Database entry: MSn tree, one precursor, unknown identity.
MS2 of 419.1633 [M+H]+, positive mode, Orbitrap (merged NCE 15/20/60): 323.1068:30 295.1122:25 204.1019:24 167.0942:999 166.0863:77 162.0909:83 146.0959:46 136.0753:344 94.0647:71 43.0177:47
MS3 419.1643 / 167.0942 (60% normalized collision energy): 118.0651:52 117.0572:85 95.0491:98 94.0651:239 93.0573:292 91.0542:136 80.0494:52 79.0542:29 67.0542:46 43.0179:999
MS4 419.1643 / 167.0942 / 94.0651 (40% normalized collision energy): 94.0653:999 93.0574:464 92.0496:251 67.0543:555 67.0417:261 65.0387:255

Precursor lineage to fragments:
C21H27N2O5S+, minus C12H14NO3S gives C9H13NO2+, minus C3H5O2 gives C6H8N+
{"formula": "C21H26N2O5S", "name": "1-(7-{[3-(5-methylfuran-2-yl)morpholin-4-yl]sulfonyl}-2,3,4,5-tetrahydro-1H-3-benzazepin-3-yl)ethan-1-one", "smiles": "CC(=O)N1CCc2ccc(S(=O)(=O)N3CCOCC3c3ccc(C)o3)cc2CC1"}
